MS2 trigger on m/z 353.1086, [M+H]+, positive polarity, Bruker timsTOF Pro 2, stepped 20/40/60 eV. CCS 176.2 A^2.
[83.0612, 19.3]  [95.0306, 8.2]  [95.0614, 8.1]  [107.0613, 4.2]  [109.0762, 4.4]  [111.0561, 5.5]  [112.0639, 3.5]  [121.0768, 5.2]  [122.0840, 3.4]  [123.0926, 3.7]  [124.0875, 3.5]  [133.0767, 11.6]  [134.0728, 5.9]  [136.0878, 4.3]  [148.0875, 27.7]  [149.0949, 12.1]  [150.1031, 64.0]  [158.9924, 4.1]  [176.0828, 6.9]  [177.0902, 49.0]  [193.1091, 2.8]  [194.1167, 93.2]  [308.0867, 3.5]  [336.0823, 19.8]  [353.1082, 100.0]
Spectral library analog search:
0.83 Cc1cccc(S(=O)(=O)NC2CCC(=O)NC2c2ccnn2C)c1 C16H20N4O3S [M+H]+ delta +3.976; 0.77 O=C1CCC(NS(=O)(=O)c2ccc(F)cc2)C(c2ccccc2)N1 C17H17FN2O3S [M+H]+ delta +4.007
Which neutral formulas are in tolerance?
C15H17FN4O3S (+2.2 ppm), C11H22F2O8S (+2.8 ppm), C9H19F3N4O5S (-4.3 ppm), C11H17FN4O8 (-4.9 ppm), C9H22FN2O9P (-9.6 ppm); 109 CHNOPSFCl formulas within 10 ppm
Proposed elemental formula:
C15H17FN4O3S
Elucidated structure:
Cn1nccc1C1NC(=O)CCC1NS(=O)(=O)c1ccccc1F
